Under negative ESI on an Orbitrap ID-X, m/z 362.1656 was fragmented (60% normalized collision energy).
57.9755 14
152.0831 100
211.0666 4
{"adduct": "[M-H]-", "formula": "C17H25N5O2S", "fragments": "211.0666 C8H11N4OS-; 152.0831 C7H10N3O-", "groups": "amide; urea; piperidine", "smiles": "O=C(Nc1nncs1)C1CCN(C(=O)NCC2CC3CCC2C3)CC1", "name": "N1-({bicyclo[2.2.1]heptan-2-yl}methyl)-N4-(1,3,4-thiadiazol-2-yl)piperidine-1,4-dicarboxamide"}
